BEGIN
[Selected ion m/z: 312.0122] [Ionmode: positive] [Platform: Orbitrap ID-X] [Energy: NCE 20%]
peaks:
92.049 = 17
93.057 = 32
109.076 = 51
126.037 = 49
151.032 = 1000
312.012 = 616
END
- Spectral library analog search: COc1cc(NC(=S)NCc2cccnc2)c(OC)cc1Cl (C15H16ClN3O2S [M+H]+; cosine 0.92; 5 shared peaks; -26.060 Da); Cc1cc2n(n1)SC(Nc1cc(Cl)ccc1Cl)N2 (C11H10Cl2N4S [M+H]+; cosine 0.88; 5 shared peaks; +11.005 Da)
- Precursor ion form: [M+H]+
- Possible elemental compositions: C13H11Cl2N3S (-0.5 ppm), C8H10FN3O5S2 (+1.1 ppm), C10H14ClNO4S2 (-1.1 ppm), C9H9ClF2N3O3P (+3.6 ppm); 34 CHNOPSFCl formulas within 5 ppm
- Based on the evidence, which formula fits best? C13H11Cl2N3S
- Formula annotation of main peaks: 151.032 C7H7N2S+; 93.057 C6H7N+
- Connectivity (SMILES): SC(=NCc1cccnc1)Nc1ccc(Cl)c(Cl)c1
